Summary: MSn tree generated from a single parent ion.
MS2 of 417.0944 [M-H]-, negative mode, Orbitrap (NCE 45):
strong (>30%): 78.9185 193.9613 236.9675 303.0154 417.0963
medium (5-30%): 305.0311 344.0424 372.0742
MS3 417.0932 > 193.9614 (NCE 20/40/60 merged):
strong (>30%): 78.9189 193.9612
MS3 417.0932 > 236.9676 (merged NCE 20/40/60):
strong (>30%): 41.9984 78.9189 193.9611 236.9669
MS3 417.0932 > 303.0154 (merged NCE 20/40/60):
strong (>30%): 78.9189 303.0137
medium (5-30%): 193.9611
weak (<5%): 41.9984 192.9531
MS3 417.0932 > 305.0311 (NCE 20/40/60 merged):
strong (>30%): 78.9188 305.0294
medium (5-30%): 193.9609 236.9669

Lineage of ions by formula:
C19H22BrN4O2- -(C11H17N3O2)-> C8H5BrN-
C19H22BrN4O2- -(C10H16N2O)-> C9H6BrN2O-
C19H22BrN4O2- -(C5H10N2O)-> C14H12BrN2O-
C19H22BrN4O2- -(C5H8N2O)-> C14H14BrN2O-
FORMULA	C19H23BrN4O2
SMILES	NC(=O)C1CCCN1C1CCN(C(=O)c2cc3c(Br)cccc3[nH]2)CC1
